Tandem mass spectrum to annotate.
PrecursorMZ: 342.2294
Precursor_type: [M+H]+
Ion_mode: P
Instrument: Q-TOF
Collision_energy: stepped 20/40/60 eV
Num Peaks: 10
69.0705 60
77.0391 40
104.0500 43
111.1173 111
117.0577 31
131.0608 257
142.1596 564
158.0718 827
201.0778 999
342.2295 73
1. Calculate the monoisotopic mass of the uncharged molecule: 341.2216
2. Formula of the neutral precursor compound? C19H27N5O
3. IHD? 9
4. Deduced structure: CN(C(=O)NCc1ncnn1-c1ccccc1)C1CCC(C)(C)CC1
